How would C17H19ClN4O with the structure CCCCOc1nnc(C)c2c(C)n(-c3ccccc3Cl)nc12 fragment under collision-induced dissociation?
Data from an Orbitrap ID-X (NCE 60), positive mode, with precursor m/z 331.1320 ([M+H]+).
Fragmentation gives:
mz,intensity,formula
275.0701,100,C13H12ClN4O+
152.0263,38,
169.0762,13,
219.0325,9,
232.0641,9,
244.0278,5,C12H7ClN3O+
203.0374,4,
248.0590,4,
205.0530,4,
246.0434,3,
183.0921,3,
257.0593,3,C13H10ClN4+
